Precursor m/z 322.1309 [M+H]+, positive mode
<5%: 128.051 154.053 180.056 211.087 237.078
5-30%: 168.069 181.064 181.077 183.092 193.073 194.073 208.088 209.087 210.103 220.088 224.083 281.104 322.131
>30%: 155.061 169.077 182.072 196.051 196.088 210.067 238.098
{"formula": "C17H15N5O2", "smiles": "Cc1nnc(C2CN(c3c(C#N)cnc4ccccc34)CCO2)o1", "instrument": "Bruker timsTOF Pro 2", "collision_energy": "40 eV", "ccs": "169.0"}
